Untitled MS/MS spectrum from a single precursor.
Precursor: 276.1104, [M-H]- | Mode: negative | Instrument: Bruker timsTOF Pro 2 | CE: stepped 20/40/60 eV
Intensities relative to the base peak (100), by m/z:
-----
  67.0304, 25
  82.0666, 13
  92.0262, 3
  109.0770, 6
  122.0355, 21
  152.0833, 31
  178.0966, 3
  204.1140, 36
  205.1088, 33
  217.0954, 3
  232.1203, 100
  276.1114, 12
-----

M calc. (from [M-H]-): 276.1104 + 1.0073 = 277.1177 Da
Exam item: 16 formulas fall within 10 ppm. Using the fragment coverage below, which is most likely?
C12H15N5O3 +0.7 ppm, 100%
C9H16FN5O4 -3.4 ppm, 100%
C10H20N3O4P -5.3 ppm, 99%
Parsimony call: C12H15N5O3 (+0.7 ppm, RDBE 8) beats C9H16FN5O4, which covers the fragments equally but needs more heteroatom kinds.
Here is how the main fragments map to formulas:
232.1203 C11H14N5O-, loss of carbon dioxide (CO2)
152.0833 C7H10N3O-, loss of C5H4N2O2
122.0355 C5H4N3O-, loss of C7H10N2O2
109.0770 C6H9N2-, loss of C6H5N3O3
92.0262 C4H2N3-, loss of C8H12N2O3
67.0304 C3H3N2-, loss of C9H11N3O3
Result: 2-[4-(1-propyl-1H-pyrazole-5-amido)-1H-pyrazol-1-yl]acetic acid | C12H15N5O3 | CCCn1nccc1C(=O)Nc1cnn(CC(=O)O)c1
